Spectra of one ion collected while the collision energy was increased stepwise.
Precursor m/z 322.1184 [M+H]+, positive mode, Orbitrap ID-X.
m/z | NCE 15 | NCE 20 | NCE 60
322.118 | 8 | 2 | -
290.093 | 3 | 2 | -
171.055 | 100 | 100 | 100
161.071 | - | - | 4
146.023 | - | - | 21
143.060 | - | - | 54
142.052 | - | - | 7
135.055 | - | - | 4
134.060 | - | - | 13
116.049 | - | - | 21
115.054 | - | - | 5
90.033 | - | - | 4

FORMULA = C18H15N3O3
SMILES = C(=O)(Nc1ccccc1C(=O)OC)c1ccc(-n2cccn2)cc1
